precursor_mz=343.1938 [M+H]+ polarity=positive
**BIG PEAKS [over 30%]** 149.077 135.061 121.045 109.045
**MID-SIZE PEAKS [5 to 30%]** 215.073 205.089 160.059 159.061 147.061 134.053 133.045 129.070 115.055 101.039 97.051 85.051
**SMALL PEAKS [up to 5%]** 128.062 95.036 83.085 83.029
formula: C19H23FN4O
fragments: 149.077 C10H10F+; 135.061 C9H8F+; 109.045 C7H6F+
diagnostic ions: 109.045 = fluorobenzyl
smiles: O=C(Nc1ncn(C2CCCCC2)n1)C1(c2cccc(F)c2)CCC1
name: N-(1-cyclohexyl-1H-1,2,4-triazol-3-yl)-1-(3-fluorophenyl)cyclobutane-1-carboxamide
instrument: Bruker timsTOF Pro 2
collision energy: 60 eV
ccs: 189.0
